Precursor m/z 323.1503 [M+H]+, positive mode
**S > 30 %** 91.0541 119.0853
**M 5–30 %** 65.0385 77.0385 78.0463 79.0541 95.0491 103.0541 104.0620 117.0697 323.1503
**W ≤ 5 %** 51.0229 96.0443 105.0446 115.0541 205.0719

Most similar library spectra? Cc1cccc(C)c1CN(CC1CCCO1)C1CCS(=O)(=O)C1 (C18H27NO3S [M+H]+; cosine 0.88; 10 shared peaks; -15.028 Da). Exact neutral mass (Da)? 322.1430. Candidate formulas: C18H18N4O2 (+0.1 ppm), C12H24Cl2N6 (-2.9 ppm), C17H22O6 (+4.3 ppm); 22 CHNOPSFCl formulas within 5 ppm. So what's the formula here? C18H18N4O2. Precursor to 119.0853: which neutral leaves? C9H8N4O2. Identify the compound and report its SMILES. CCc1ccc(CNC(=O)Cc2nnc(-c3ccccn3)o2)cc1. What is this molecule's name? N-[(4-ETHYLPHENYL)METHYL]-2-[5-(PYRIDIN-2-YL)-1,3,4-OXADIAZOL-2-YL]ACETAMIDE. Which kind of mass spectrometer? Orbitrap ID-X, MSn scans merged into one pseudo-MS2. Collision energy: merged NCE 15/20/40/60.
